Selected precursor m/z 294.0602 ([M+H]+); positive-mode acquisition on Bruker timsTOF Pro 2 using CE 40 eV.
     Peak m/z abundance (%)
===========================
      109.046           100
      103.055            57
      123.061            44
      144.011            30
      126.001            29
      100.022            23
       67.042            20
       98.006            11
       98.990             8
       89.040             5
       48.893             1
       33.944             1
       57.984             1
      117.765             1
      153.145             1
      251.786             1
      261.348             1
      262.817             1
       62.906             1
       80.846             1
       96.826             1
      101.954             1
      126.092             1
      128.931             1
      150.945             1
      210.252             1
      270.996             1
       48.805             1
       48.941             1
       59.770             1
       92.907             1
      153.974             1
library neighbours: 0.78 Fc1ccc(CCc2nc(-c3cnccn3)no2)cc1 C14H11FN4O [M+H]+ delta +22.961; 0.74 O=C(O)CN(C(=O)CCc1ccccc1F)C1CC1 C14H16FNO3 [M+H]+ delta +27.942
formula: C14H12FNO3S
rdbe: 9
smiles: O=C(CCc1ccc(F)cc1)Nc1cc(C(=O)O)cs1
